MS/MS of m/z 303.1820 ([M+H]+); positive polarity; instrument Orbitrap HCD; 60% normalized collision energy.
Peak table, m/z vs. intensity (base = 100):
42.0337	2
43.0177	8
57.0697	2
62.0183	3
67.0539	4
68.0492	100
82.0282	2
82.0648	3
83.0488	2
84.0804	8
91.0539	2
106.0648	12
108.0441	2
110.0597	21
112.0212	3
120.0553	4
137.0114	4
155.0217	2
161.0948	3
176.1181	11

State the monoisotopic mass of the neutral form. 302.1743. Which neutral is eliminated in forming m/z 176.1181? C6H9NO2. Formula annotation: C16H22N4O2. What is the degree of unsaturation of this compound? 8. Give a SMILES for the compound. Cc1noc(C)c1CN1CCCC(c2nc(C3CC3)no2)C1.
